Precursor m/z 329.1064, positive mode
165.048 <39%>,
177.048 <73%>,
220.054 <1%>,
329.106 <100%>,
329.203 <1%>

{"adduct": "[M+H]+", "formula": "C16H16N4O2S", "fragments": "177.048 C9H9N2S+, 165.048 C8H9N2S+", "groups": "amide, thiophene, pyrazole", "smiles": "Cn1nc(-c2cccs2)cc1CNC(=O)c1cc(C2CC2)on1", "instrument": "Orbitrap ID-X", "collision_energy": "NCE 20%"}
